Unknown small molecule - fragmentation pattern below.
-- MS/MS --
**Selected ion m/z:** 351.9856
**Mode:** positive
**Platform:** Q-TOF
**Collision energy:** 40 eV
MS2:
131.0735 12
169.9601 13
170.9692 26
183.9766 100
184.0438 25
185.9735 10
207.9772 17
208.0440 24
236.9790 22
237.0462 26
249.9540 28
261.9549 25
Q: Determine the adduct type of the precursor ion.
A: [M+H]+
Q: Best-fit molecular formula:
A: C11H14BrNO5S
Q: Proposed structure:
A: CC(O)(CNc1c(Br)cccc1S(C)(=O)=O)C(=O)O
